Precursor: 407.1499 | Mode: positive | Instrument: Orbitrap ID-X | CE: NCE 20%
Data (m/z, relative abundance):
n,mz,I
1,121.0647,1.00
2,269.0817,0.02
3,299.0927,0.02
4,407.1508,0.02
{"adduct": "[M+H]+", "neutral_mass": "406.1416", "candidate_formulas": "C25H26OS2 (+0.3 ppm), C15H31ClO8S (-0.5 ppm), C24H22O6 (+2.4 ppm); 85 CHNOPSFCl formulas within 5 ppm", "formula": "C24H22O6", "diagnostic_ions": "121.0647 = methoxybenzyl", "rdbe": "14", "smiles": "COc1ccc(COc2cc3oc(=O)c4cc(C(C)O)ccc4c3cc2OC)cc1", "name": "Palomid 529"}
